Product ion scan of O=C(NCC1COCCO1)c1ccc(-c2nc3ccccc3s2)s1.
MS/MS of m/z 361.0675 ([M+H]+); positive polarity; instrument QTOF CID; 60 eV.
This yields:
major: 172.022,215.994
moderate: 109.011,218.010,243.989
minor: 174.037,186.038,214.986
